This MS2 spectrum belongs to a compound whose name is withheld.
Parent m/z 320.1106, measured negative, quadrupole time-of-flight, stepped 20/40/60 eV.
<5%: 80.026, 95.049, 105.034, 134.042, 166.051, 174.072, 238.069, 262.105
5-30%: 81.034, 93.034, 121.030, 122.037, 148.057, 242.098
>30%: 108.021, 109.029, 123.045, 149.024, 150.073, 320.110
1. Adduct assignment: [M-H]-
2. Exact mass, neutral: 321.1176
3. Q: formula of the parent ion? C17H16F2NO3-
4. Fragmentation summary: 150.073 C9H9FN-, 149.024 C8H5O3-, 108.021 C6H4O2-
5. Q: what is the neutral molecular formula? C17H17F2NO3
6. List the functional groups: amide; phenol; benzene ring; aryl fluoride
7. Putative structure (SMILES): CC(CNC(=O)COc1ccccc1O)c1ccc(F)cc1F
